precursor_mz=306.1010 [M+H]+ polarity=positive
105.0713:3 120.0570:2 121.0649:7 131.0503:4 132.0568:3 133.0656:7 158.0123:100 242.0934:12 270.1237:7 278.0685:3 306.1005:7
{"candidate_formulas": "C15H16ClN3O2 (+2.0 ppm), C9H17F2NO8 (+4.9 ppm), C10H16FN5O3S (-6.8 ppm), C16H19NOS2 (+9.6 ppm); 50 CHNOPSFCl formulas within 10 ppm", "formula": "C15H16ClN3O2", "smiles": "CCOc1ccc2c(c1)CN(c1cn[nH]c(=O)c1Cl)CC2", "instrument": "Bruker timsTOF Pro 2", "collision_energy": "40 eV", "ccs": "172.3"}
